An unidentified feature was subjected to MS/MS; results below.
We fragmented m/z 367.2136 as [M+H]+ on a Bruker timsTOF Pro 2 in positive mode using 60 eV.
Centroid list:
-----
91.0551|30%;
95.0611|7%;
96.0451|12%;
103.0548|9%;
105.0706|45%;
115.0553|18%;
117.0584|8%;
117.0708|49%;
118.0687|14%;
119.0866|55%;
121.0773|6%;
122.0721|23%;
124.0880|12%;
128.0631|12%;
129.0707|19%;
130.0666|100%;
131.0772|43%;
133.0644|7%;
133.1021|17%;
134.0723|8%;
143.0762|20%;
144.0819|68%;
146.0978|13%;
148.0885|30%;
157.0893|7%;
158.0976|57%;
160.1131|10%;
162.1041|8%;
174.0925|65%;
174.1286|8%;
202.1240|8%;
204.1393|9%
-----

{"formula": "C21H26N4O2", "smiles": "CCc1ccc(C2CN(Cc3cc(-c4cnn(C)c4C)no3)CCO2)cc1"}
